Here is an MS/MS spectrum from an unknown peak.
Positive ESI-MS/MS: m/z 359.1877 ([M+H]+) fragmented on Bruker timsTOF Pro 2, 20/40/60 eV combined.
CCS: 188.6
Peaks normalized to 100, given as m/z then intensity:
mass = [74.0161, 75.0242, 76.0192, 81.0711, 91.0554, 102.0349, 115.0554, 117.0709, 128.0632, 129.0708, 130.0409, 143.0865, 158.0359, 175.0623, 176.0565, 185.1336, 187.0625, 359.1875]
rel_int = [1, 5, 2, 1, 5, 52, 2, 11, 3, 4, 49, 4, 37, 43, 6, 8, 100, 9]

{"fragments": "187.0625 C9H7N4O+; 185.1336 C14H17+; 175.0623 C8H7N4O+; 158.0359 C8H4N3O+; 130.0409 C7H4N3+; 117.0709 C9H9+; 102.0349 C7H4N+; 91.0554 C7H7+", "diagnostic_ions": "91.0554 = benzyl/tropylium", "formula": "C22H22N4O", "rdbe": "14", "name": "3-{1-phenyl-2-azaspiro[3.5]nonane-2-carbonyl}-1,2,4-benzotriazine", "smiles": "C1N(C(=O)c2nnc3ccccc3n2)C(c2ccccc2)C12CCCCC2"}
